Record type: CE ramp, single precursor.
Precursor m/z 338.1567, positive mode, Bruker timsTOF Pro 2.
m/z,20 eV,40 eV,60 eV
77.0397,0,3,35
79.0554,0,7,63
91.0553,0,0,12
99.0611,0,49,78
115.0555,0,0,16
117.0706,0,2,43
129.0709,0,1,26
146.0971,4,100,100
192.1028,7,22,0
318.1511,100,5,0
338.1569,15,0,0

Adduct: [M+H]+
Fragments: 318.1511 C18H21FNO3+; 129.0709 C7H10FO+; 115.0555 C6H8FO+; 99.0611 C6H8F+
Formula: C18H21F2NO3
Smiles: O=C(C1CCC(F)(F)CC1)N1CCC(C(=O)O)(c2ccccc2)C1
